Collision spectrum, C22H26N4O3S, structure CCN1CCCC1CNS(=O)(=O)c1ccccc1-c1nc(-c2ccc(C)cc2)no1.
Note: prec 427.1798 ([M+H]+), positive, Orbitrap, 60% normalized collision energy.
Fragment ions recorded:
mz[55.0540]=3
mz[56.0492]=7
mz[58.0648]=19
mz[67.0539]=6
mz[84.0804]=47
mz[98.0961]=13
mz[110.0962]=3
mz[112.1117]=100
mz[131.0601]=16
mz[184.0058]=3
mz[196.0059]=3
mz[295.1115]=2
